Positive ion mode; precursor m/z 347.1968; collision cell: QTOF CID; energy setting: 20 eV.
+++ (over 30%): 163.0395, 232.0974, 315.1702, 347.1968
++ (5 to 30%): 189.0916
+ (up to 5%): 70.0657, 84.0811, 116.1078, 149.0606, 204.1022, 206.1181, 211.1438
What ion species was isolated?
[M+H]+
Formulas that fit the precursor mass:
C19H26N2O4 (+0.8 ppm), C12H23F5N6 (-2.6 ppm), C9H28Cl2N10 (+5.7 ppm), C17H23FN6O (-6.4 ppm); 39 CHNOPSFCl formulas within 10 ppm
Predicted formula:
C19H26N2O4
Precursor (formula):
C19H27N2O4+
Top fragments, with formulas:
315.1702 C18H23N2O3+; 232.0974 C13H14NO3+; 189.0916 C12H13O2+
Groups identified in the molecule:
methoxy, urea, benzene ring, pyrrolidine
Structural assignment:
c1(C2CCCN2C(=O)NCC2(OC)CCC2)cccc2c1OCCO2
